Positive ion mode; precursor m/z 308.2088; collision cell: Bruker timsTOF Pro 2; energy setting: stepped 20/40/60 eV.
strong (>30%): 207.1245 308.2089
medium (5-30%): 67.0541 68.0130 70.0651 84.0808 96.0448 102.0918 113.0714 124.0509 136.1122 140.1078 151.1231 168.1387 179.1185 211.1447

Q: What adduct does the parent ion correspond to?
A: [M+H]+
Q: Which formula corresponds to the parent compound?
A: C15H25N5O2
Q: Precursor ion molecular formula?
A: C15H26N5O2+
Q: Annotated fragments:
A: 207.1245 C10H15N4O+; 168.1387 C10H18NO+; 102.0918 C5H12NO+
Q: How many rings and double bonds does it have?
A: 6
Q: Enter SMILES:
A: C(C)n1nncc1C(=O)NC1CCCC1N1CCC(OC)C1
